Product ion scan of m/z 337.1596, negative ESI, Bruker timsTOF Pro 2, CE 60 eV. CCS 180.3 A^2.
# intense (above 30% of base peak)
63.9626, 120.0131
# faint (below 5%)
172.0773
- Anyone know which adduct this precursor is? [M-H]-
- Possible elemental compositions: C15H20F2N6O (+0.6 ppm), C17H26N2O3S (+1.4 ppm), C19H24F2O3 (-7.3 ppm); 43 CHNOPSFCl formulas within 10 ppm
- State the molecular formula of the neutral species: C17H26N2O3S
- Best-matching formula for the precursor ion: C17H25N2O3S-
- Peak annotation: 172.0773 C11H10NO-; 120.0131 C3H6NO2S-; 63.9626 O2S-
- Unsaturation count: 6
- Identify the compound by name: N-tert-butyl-1-[3-(piperidine-1-carbonyl)phenyl]methanesulfonamide
- Molecular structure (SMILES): CC(C)(C)NS(=O)(=O)Cc1cccc(C(=O)N2CCCCC2)c1
